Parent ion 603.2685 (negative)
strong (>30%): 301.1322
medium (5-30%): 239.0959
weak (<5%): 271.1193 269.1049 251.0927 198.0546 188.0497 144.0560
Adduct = [2M-H]-
Formula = C15H18N4O3
Fragments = 301.1322 C15H17N4O3-; 269.1049 C14H13N4O2-; 239.0959 C13H11N4O-
Groups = amide, alcohol, methoxy, benzene ring, pyrrolidine
Smiles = COC1CC(CO)N(C(=O)c2cccc(-c3ncn[nH]3)c2)C1
Instrument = Bruker timsTOF Pro 2
Collision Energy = stepped 20/40/60 eV
Ccs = 233.8
